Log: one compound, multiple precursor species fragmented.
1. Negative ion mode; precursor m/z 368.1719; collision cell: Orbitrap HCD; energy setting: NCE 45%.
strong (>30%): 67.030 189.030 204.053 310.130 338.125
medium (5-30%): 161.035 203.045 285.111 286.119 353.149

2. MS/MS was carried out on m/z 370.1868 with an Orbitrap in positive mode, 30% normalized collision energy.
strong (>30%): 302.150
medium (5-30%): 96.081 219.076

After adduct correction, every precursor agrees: 369.1792 from 368.1719 as [M-H]-, 369.1795 from 370.1868 as [M+H]+.
Question: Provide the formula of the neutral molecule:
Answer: C19H23N5O3
Question: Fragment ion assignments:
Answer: from the [M+H]+ precursor, 302.150 C16H20N3O3+; 219.076 C11H11N2O3+; 96.081 C6H10N+
Question: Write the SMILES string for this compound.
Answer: COc1cc2nc(CN3CCCC(n4ccnc4)C3)[nH]c(=O)c2cc1OC
